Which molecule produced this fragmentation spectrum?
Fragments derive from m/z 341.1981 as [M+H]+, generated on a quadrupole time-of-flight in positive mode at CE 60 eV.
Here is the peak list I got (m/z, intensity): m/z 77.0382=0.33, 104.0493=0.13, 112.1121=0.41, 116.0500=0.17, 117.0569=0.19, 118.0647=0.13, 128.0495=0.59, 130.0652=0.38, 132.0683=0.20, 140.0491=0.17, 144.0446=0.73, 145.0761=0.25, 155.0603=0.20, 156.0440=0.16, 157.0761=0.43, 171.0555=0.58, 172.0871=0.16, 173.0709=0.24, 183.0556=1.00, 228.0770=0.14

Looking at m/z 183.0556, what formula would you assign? C11H7N2O+
Which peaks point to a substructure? 77.0382 = phenyl
State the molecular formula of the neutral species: C19H24N4O2
Unsaturation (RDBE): 10
Which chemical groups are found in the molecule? amide; benzene ring; piperidine; pyrazole
Best-matching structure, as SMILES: CC1CCCC(C)N1C(=O)Cn1cc(C(N)=O)c(-c2ccccc2)n1
